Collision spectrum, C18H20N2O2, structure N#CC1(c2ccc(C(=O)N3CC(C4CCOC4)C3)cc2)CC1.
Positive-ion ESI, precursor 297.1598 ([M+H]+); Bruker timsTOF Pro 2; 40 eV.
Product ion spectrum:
strong (>30%): 115.055 170.061
medium (5-30%): 116.052 141.058 142.066
weak (<5%): 140.050
